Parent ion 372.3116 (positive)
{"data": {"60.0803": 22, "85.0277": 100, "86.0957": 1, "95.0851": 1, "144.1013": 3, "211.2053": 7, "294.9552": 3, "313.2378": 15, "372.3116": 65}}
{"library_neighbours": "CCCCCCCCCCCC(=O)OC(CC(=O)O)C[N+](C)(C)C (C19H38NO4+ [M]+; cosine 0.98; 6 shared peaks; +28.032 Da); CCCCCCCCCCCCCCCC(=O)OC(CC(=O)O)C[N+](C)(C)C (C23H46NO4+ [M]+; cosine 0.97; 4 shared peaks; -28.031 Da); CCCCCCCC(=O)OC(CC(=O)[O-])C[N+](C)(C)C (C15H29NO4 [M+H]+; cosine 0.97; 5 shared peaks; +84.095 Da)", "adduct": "[M]+", "formula": "C21H42NO4+", "fragments": "313.2378 C18H33O4+, 211.2053 C14H27O+, 144.1013 C7H14NO2+, 85.0277 C4H5O2+, 60.0803 C3H10N+", "class": "Organic nitrogen compounds > Organonitrogen compounds > Quaternary ammonium salts", "np_class": "Fatty acids; Fatty esters", "smiles": "CCCCCCCCCCCCCC(=O)OC(CC(=O)O)C[N+](C)(C)C", "name": "Tetradecanoylcarnitine", "main_genus": "Homo", "instrument": "Orbitrap ID-X", "collision_energy": "20% (normalized)"}
